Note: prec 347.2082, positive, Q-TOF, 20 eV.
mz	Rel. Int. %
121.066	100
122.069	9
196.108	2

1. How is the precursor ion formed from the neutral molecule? [M+H]+
2. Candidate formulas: C18H26N4O3 (+1.3 ppm), C16H28F2N4S (+1.9 ppm), C17H30O7 (+5.1 ppm), C14H22N10O (+9.0 ppm); 28 CHNOPSFCl formulas within 10 ppm
3. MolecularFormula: C18H26N4O3
4. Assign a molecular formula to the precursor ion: C18H27N4O3+
5. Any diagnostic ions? 121.066 = methoxybenzyl
6. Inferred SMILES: COc1ccc(CN(C)C(=O)NCCCc2nc(C(C)C)no2)cc1
